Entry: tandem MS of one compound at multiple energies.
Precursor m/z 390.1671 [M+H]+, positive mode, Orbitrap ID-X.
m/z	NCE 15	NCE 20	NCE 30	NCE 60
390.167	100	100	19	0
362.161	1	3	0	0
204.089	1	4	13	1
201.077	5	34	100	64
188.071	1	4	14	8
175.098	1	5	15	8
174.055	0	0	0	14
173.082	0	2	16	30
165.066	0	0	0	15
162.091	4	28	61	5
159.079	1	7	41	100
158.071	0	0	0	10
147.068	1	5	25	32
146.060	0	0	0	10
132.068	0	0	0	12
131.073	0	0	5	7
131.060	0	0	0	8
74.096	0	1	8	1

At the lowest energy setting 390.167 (C20H20N7O2+) is the base peak; at the highest, 159.079 (C9H9N3+) is.
1. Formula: C20H19N7O2
2. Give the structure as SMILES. COc1ccc(-n2nnc(C(=O)NCc3ccnc(-n4ccnc4)c3)c2C)cc1
